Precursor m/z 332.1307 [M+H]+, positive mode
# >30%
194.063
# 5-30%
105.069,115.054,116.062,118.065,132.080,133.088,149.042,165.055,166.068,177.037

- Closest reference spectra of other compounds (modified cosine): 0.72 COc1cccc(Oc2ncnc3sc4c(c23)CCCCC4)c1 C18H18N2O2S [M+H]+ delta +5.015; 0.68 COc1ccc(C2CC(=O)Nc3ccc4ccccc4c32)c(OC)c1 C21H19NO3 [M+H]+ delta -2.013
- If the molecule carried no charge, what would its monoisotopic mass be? 331.1242
- Which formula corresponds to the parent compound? C18H21NO3S
- Give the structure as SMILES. COc1cccc(C(=O)c2c(N)sc3c2CCC(C)C3)c1OC
- Instrument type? Orbitrap ID-X
- CE: 60% (normalized)
